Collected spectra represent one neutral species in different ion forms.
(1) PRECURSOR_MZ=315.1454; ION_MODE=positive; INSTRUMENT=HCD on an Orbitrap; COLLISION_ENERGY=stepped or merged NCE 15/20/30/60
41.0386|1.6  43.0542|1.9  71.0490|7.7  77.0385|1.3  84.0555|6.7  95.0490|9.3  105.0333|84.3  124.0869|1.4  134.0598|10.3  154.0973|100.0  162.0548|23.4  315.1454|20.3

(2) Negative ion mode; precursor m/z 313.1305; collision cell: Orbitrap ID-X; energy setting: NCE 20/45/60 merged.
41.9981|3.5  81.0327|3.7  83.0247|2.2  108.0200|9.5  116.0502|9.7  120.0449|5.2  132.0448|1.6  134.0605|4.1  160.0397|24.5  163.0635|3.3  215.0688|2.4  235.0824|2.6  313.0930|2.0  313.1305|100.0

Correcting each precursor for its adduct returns 314.1381 from 315.1454 as [M+H]+; 314.1378 from 313.1305 as [M-H]-.
{"formula": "C16H18N4O3", "fragments": "from the [M+H]+ precursor, 162.0548 C9H8NO2+, 154.0973 C7H12N3O+, 134.0598 C8H8NO+, 105.0333 C7H5O+, 71.0490 C4H7O+", "smiles": "O=C(CNC(=O)c1ccccc1)Nc1cnn(C2CCOC2)c1"}
